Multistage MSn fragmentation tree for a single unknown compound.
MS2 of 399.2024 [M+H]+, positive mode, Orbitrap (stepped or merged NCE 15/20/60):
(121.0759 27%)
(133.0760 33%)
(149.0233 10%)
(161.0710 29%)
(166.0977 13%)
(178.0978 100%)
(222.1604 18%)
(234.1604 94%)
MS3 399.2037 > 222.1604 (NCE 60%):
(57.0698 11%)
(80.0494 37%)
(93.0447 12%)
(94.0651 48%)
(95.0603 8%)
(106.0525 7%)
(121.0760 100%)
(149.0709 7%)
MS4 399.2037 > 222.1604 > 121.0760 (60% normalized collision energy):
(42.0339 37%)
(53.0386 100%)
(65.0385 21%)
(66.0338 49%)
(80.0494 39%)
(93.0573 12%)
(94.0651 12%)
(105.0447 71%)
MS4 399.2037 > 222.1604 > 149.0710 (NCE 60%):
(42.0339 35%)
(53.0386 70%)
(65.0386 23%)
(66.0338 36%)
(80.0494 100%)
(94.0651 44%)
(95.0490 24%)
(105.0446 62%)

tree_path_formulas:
C21H27N4O4+ -(C9H7NO3)-> C12H20N3O+ -(C5H11NO)-> C7H9N2+
C21H27N4O4+ -(C9H7NO3)-> C12H20N3O+ -(C4H11N)-> C8H9N2O+
- Which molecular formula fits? C21H26N4O4
- Inferred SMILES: Cn1cc(C2C(CNC(=O)c3cccc(C(=O)O)c3)CC(=O)N2C(C)(C)C)cn1
